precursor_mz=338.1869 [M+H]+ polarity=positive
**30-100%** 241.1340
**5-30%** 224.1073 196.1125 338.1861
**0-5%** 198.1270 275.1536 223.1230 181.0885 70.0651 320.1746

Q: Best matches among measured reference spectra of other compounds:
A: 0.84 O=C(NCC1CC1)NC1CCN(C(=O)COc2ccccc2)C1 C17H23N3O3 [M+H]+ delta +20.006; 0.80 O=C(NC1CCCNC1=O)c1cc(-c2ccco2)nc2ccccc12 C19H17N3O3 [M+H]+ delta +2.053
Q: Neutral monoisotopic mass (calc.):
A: 337.1790
Q: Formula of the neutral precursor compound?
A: C20H23N3O2
Q: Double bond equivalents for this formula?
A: 11
Q: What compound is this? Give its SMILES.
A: c12nc3ccc(C)cc3c(C(=O)NC3CCCNC3=O)c1CCCC2
Q: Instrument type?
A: Bruker timsTOF Pro 2
Q: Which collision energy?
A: 40 eV
Q: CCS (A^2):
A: 184.4
